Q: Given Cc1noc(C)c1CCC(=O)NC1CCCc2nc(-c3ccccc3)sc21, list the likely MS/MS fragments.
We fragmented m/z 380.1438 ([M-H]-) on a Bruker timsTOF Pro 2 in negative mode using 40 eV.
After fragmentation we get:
229.078 14%; 212.057 20%; 212.051 21%; 167.083 100% (C8H11N2O2-); 136.023 28% (C7H6NS-); 134.060 11% (C8H8NO-); 125.074 16%; 124.077 62% (C7H10NO-); 109.029 23%; 108.046 17% (C6H6NO-); 106.066 40% (C7H8N-); 83.050 33% (C5H7O-)
